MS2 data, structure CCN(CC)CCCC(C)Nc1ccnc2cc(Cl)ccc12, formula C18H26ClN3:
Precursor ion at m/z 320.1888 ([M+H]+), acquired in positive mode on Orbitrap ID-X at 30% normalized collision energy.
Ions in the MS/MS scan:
[86.0960] 6 <C5H12N+>
[142.1587] 47 <C9H20N+>
[164.0260] 4 <C9H7ClN+>
[179.0371] 3 <C9H8ClN2+>
[191.0370] 2 <C10H8ClN2+>
[247.0995] 100 <C14H16ClN2+>
[320.1892] 6 <C18H27ClN3+>
